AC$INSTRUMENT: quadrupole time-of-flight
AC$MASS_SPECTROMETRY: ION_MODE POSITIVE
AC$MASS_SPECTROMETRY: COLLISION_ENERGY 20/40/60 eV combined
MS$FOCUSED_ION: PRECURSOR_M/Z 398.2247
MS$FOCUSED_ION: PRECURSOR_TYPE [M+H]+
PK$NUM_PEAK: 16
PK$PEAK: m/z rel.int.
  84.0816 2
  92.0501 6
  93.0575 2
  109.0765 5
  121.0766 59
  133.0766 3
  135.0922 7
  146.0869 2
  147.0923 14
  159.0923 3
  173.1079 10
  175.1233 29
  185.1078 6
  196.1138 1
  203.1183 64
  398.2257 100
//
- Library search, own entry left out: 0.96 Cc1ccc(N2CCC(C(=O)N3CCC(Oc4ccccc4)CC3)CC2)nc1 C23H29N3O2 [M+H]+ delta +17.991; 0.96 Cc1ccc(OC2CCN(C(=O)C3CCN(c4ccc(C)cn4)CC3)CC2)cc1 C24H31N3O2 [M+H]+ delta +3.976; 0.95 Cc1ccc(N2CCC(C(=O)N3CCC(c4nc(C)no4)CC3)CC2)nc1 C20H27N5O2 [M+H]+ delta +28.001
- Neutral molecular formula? C23H28FN3O2
- Fragmentation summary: 203.1183 C12H15N2O+, 175.1233 C11H15N2+, 173.1079 C11H13N2+
- Precursor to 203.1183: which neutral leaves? C11H14FNO
- Which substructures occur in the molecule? amide, benzene ring, pyridine, piperidine, aryl fluoride
- Please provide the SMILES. Cc1ccc(N2CCC(C(=O)N3CCC(Oc4ccc(F)cc4)CC3)CC2)nc1
